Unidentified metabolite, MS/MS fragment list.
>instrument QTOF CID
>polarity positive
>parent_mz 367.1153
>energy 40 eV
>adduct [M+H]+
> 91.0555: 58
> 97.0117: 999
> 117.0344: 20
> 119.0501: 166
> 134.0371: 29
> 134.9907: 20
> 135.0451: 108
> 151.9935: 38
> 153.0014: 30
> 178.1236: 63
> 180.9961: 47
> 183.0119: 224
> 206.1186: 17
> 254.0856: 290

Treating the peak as [M+H]+ leaves a neutral of 367.1153 - 1.0073 = 366.1080 Da.
128 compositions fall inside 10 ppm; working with C17H22N2O3S2 (+2.3 ppm; RDBE 8).
Given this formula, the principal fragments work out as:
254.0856 C12H16NO3S+, loss of C5H7NS
183.0119 C8H7O3S+, loss of C9H16N2S
180.9961 C8H5O3S+, loss of C9H18N2S
153.0014 C7H5O2S+, loss of C10H18N2OS
151.9935 C7H4O2S+, loss of C10H19N2OS
119.0501 C8H7O+, loss of C9H16N2O2S2
97.0117 C5H5S+, loss of C12H18N2O3S
91.0555 C7H7+, loss of C10H16N2O3S2
Substructure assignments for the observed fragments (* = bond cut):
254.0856 *C(=O)c1ccc(C)c(S(=O)(=O)N(CC)CC)c1
183.0119 *C(=O)c1ccc(C)c(S(*)(=O)=O)c1
180.9961 *C(=O)c1ccc(C)c(S(*)(=O)=O)c1
153.0014 *c1ccc(C)c(S(*)(=O)=O)c1
Output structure CCN(CC)S(=O)(=O)c1cc(C(=O)NCc2cccs2)ccc1C, formula C17H22N2O3S2.
